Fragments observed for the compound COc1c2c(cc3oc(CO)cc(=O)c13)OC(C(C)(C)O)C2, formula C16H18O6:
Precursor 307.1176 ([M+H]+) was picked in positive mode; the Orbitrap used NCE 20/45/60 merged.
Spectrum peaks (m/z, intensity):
abundant [over 30%]	307.118 [C16H19O6+] / 235.060 [C12H11O5+]
less abundant [5 to 30%]	259.060 [C14H11O5+] / 221.045 [C11H9O5+] / 233.045 [C12H9O5+] / 59.049 [C3H7O+] / 234.053 [C12H10O5+] / 177.055 [C10H9O3+]
low abundance [up to 5%]	289.108 [C16H17O5+] / 207.065 [C11H11O4+] / 161.060 [C10H9O2+] / 205.050 [C11H9O4+] / 257.081 [C15H13O4+] / 189.055 [C11H9O3+] / 133.065 / 217.050 [C12H9O4+]
